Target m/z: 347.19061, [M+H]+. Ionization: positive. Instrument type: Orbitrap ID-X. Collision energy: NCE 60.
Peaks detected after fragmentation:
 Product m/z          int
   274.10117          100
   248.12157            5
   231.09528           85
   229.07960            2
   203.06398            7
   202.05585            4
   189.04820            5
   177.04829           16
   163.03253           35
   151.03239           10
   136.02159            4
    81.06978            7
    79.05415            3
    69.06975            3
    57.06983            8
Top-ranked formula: C18H26N4OS
What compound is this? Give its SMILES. CC(C)(C)NC(=O)NCC1CCN(c2nc3ccccc3s2)CC1
